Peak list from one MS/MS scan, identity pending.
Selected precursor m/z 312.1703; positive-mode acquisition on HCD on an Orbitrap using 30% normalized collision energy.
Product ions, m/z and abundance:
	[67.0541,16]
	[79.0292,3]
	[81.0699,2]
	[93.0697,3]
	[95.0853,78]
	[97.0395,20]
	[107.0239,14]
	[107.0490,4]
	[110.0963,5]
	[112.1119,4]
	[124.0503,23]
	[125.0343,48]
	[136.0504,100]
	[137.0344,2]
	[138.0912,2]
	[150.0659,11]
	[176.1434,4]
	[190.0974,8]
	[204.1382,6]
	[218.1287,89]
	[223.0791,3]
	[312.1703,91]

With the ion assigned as [M+H]+, the free molecule has mass 312.1703 - 1.0073 = 311.1630.
There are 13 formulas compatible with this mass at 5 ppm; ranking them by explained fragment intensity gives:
C18H21N3O2 -1.1 ppm, 99%
C15H22FN3O3 -4.8 ppm, 99%
C11H18FN9O +3.8 ppm, 87%
C9H23FN7O2P -1.5 ppm, 54%
C8H19F2N9O2 +0.1 ppm, 53%
Result: C18H21N3O2 (-1.1 ppm, RDBE 10). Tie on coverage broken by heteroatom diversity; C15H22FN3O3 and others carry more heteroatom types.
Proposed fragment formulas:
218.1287 C12H16N3O+, loss of C6H6O
136.0504 C6H6N3O+, loss of C12H16O
124.0503 C5H6N3O+, loss of C13H16O
95.0853 C7H11+, loss of C11H11N3O2
67.0541 C5H7+, loss of C13H15N3O2
Bond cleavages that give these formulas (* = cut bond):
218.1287 *CCC1CCN(C(=O)c2cnccn2)CC1
124.0503 *N(*)C(=O)c1cnccn1
The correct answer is 2-[4-(2-PHENOXYETHYL)PIPERIDINE-1-CARBONYL]PYRAZINE, C18H21N3O2, SMILES O=C(c1cnccn1)N1CCC(CCOc2ccccc2)CC1.
